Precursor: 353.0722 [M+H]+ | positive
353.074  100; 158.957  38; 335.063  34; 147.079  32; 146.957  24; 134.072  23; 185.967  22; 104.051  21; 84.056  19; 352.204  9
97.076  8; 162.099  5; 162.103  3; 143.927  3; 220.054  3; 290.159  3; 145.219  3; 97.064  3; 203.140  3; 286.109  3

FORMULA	C13H17BrN6O
FRAGMENTS	335.063 C13H16BrN6+; 185.967 C5H5BrN3+; 162.103 C9H12N3+; 158.957 C4H4BrN2+; 134.072 C7H8N3+; 84.056 C3H6N3+
RDBE	8
SMILES	Cc1nnc(C2CC(O)C(CNc3ncncc3Br)C2)[nH]1
INSTRUMENT	Bruker timsTOF Pro 2
COLLISION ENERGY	20/40/60 eV combined
CCS	205.3
